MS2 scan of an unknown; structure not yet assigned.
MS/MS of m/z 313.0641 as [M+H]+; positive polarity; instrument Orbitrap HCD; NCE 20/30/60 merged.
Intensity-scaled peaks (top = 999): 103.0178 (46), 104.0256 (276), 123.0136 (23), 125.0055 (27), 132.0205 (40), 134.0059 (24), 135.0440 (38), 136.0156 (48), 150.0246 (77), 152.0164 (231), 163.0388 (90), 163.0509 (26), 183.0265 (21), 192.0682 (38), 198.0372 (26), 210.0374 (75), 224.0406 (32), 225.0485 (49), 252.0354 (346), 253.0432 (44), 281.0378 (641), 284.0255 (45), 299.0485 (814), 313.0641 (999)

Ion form [M+H]+; neutral M computed as 313.0641 - 1.0073 = 312.0568.
39 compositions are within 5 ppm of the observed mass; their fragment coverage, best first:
C16H12N2O3S -0.1 ppm, 99%
C8H14ClFN6O2S -1.0 ppm, 87%
C10H11F3N2O6 -0.3 ppm, 81%
C15H14ClFO4 +1.1 ppm, 77%
Looks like C16H12N2O3S is the answer: fragments fit, -0.1 ppm, RDBE 12.
Product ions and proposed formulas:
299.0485 C15H11N2O3S+, loss of CH2
281.0378 C15H9N2O2S+, loss of methanol (CH4O)
252.0354 C14H8N2OS+, loss of C2H5O2
163.0388 C9H7O3+, loss of C7H6N2S
104.0256 C7H4O+, loss of C9H9N2O2S
Bond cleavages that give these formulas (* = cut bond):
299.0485 *OC(=O)c1ccc(C(=O)Nc2ccc3scnc3c2)cc1
281.0378 *C(=O)c1ccc(C(=O)Nc2ccc3scnc3c2)cc1
252.0354 *c1ccc(C(=O)Nc2ccc3scnc3c2)cc1
163.0388 *C(=O)c1ccc(C(=O)OC)cc1
Hence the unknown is COC(=O)c1ccc(C(=O)Nc2ccc3scnc3c2)cc1, corresponding to C16H12N2O3S.
